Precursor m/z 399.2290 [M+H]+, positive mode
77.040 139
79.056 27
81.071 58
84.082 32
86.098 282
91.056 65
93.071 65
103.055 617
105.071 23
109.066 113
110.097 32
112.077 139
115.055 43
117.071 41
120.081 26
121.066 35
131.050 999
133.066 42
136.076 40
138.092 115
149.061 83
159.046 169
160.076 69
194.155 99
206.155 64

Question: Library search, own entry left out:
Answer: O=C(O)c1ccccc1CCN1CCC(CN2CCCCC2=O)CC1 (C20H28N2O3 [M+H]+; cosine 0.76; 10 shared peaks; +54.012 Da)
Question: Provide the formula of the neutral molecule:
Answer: C23H30N2O4
Question: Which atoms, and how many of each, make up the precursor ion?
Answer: C23H31N2O4+
Question: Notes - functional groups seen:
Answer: carboxylic acid, amide, benzene ring, piperidine
Question: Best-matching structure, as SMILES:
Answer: O=C(O)c1ccccc1CCC(=O)N1CCC2(CC1)CC2C(=O)N1CCCCC1
Question: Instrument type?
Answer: Bruker timsTOF Pro 2
Question: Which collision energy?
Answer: 60 eV
Question: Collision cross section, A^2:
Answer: 199.1
